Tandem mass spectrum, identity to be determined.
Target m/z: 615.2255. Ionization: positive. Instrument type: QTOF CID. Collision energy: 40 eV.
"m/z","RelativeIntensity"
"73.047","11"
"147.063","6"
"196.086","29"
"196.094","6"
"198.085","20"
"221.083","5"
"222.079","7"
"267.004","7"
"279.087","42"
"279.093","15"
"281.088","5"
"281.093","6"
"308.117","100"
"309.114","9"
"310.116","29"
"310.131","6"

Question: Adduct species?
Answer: [2M+H]+
Question: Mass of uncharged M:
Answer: 307.1088
Question: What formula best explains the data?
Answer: C15H18ClN3O2
Question: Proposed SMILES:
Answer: O=C1NCC(C(=O)N2CCCC2Cc2ccccc2Cl)N1
